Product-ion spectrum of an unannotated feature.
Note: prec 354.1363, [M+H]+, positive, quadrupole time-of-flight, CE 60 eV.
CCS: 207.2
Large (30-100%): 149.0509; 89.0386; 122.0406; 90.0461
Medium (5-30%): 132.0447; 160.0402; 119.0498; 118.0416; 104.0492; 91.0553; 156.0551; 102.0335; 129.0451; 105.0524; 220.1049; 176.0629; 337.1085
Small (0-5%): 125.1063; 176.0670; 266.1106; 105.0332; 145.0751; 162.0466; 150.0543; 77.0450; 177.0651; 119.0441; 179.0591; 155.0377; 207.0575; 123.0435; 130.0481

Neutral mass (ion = [M+H]+): 354.1363 - 1.0073 = 353.1290 Da.
67 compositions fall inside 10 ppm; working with C18H16FN5O2 (+0.6 ppm; RDBE 13).
Fragment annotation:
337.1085 C18H14FN4O2+, loss of ammonia (H3N)
176.0629 C9H7FN3+, loss of C9H10N2O2
160.0402 C9H6NO2+, loss of C9H11FN4
156.0551 C9H6N3+, loss of C9H11FN2O2
132.0447 C8H6NO+, loss of C10H11FN4O
129.0451 C8H5N2+, loss of C10H12FN3O2
104.0492 C7H6N+, loss of C11H11FN4O2
102.0335 C7H4N+, loss of C11H13FN4O2
89.0386 C7H5+, loss of C11H12FN5O2
Fragment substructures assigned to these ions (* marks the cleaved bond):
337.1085 *C(=O)NCc1ccc(C(=O)Nc2c[nH]nc2-c2ccccc2F)cc1
176.0629 *Nc1c[nH]nc1-c1ccccc1F
160.0402 *C(=O)NCc1ccc(C(*)=O)cc1
156.0551 *Nc1c[nH]nc1-c1ccccc1*
What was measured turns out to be NC(=O)NCc1ccc(C(=O)Nc2c[nH]nc2-c2ccccc2F)cc1, i.e. C18H16FN5O2.
Closely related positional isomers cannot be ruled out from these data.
